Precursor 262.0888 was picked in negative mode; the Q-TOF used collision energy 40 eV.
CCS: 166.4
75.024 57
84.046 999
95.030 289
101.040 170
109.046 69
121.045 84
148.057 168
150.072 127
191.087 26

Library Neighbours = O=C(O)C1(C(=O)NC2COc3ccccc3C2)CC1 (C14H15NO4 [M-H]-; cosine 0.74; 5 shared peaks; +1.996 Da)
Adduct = [M-H]-
Neutral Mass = 263.0958
Formula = C14H14FNO3
Fragments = 101.040 C8H5-; 95.030 C6H4F-; 84.046 C4H6NO-
Smiles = O=C(O)C1(C(=O)NC2CC2c2cccc(F)c2)CC1
Name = 1-{[2-(3-fluorophenyl)cyclopropyl]carbamoyl}cyclopropane-1-carboxylic acid
